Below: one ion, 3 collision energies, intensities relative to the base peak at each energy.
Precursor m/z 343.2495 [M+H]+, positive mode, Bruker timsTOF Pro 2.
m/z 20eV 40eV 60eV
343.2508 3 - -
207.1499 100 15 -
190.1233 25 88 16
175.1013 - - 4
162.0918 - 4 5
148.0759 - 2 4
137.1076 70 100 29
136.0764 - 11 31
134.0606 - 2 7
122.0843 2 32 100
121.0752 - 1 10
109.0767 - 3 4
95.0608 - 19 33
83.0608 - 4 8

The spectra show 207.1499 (C12H19N2O+) as the strongest signal at low energy, with 122.0843 (C7H10N2+) taking its place at high energy.
Question: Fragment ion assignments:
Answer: 207.1499 C12H19N2O+, 190.1233 C12H16NO+, 137.1076 C8H13N2+, 136.0764 C8H10NO+, 122.0843 C7H10N2+, 95.0608 C5H7N2+
Question: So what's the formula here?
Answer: C20H30N4O
Question: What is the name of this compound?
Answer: N-[(3-tert-butyl-1H-pyrazol-4-yl)methyl]-1-(3-methoxyphenyl)piperidin-4-amine
Question: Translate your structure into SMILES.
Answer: C1CC(NCc2c[nH]nc2C(C)(C)C)CCN1c1cccc(OC)c1
